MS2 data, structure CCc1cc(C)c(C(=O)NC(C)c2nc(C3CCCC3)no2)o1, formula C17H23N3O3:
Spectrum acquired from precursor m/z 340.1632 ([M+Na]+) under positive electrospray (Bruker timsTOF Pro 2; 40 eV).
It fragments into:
'83.0492' '140' = C5H7O+
'137.0612' '1000' = C8H9O2+
'158.0576' '616' = C8H9NNaO+
'202.0839' '118' = C10H13NNaO2+
